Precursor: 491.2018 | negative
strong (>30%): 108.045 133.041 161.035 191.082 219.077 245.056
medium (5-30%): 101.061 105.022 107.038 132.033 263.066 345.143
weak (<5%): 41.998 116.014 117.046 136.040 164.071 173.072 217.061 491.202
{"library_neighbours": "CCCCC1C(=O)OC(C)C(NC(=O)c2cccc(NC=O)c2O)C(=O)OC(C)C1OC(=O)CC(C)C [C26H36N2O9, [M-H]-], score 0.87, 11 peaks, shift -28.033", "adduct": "[M-H]-", "formula": "C24H32N2O9", "fragments": "245.056 C12H9N2O4-; 191.082 C10H11N2O2-; 161.035 C8H5N2O2-; 133.041 C7H5N2O-; 108.045 C6H6NO-", "instrument": "Orbitrap ID-X, MSn scans merged into one pseudo-MS2", "collision_energy": "merged NCE 20/30/40/60"}
